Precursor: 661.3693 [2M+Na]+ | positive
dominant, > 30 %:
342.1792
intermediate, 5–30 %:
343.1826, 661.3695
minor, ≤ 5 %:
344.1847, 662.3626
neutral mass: 319.1896
formula: C17H25N3O3
instrument: Bruker timsTOF Pro 2
collision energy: 20 eV
ccs: 260.7
